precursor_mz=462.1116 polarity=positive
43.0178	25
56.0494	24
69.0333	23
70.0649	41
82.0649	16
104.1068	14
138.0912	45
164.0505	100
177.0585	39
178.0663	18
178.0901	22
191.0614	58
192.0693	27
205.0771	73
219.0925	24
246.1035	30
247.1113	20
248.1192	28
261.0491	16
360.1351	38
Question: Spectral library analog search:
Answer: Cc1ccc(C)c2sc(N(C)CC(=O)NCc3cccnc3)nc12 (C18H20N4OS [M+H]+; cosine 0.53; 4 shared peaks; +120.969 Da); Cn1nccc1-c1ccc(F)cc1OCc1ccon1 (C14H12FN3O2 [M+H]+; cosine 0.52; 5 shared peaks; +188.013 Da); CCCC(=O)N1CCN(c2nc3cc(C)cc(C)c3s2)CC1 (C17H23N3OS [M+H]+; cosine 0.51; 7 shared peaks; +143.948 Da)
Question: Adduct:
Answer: [M+H]+
Question: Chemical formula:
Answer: C21H20FN3O6S
Question: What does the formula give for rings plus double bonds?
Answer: 13
Question: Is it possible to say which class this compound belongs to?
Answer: Quinolines and derivatives / Quinoline carboxylic acids
Question: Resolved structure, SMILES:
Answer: Cc1oc(=O)oc1CN1CCN(c2cc3c(cc2F)c(=O)c(C(=O)O)c2n3C(C)S2)CC1
Question: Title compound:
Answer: Prulifloxacin
Question: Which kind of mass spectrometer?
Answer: Orbitrap ID-X
Question: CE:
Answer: NCE 60
